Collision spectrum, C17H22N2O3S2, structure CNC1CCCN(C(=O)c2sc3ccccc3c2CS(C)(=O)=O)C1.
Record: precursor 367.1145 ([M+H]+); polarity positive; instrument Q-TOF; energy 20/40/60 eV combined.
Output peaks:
367.115 / 100 <C17H23N2O3S2+>; 175.022 / 45 <C10H7OS+>; 191.017 / 44; 287.122 / 17 <C16H19N2OS+>; 147.027 / 15 <C9H7S+>; 256.080 / 9 <C15H14NOS+>; 253.000 / 7 <C11H9O3S2+>; 84.082 / 6 <C5H10N+>; 135.027 / 6 <C8H7S+>; 336.073 / 4 <C16H18NO3S2+>; 202.033 / 4 <C11H8NOS+>; 146.019 / 4 <C9H6S+>; 111.093 / 3 <C6H11N2+>; 161.006 / 3 <C9H5OS+>; 139.087 / 2 <C7H11N2O+>; 174.014 / 2 <C10H6OS+>
